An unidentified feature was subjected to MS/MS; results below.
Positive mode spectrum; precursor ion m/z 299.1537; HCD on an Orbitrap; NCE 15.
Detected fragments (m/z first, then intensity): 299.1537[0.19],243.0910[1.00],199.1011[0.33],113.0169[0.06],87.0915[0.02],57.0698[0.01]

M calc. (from [M+H]+): 299.1537 - 1.0073 = 298.1464 Da
Q: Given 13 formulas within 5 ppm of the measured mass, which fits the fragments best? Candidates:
C13H22N4O2S +0.3 ppm, 100%
C12H24ClFN2O3 +1.6 ppm, 100%
C11H24FN2O4P +2.2 ppm, 100%
Coverage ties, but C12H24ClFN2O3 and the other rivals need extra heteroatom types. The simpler C13H22N4O2S is right (+0.3 ppm; RDBE 5).
Sub-formulas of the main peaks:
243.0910 C9H15N4O2S+, loss of butene (C4H8)
199.1011 C8H15N4S+, loss of a Boc group, as isobutene + CO2 (C5H8O2)
113.0169 C4H5N2S+, loss of C9H18N2O2
Annotated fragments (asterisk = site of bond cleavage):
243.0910 *OC(=O)N1CCN(Cc2csc(N)n2)CC1
199.1011 *N1CCN(Cc2csc(N)n2)CC1
113.0169 *Cc1csc(N)n1
The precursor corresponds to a C13H22N4O2S species with structure CC(C)(C)OC(=O)N1CCN(Cc2csc(N)n2)CC1.
